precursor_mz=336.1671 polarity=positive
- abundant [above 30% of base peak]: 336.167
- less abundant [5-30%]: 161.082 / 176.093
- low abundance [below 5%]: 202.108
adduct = [M+H]+
formula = C16H17N9
fragments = 202.108 C10H12N5+; 176.093 C8H10N5+; 161.082 C8H9N4+
smiles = c12ncnc(N3CCN(c4ncnc5cc[nH]c45)CC3)c1ncn2C
instrument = Orbitrap ID-X
collision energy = NCE 20
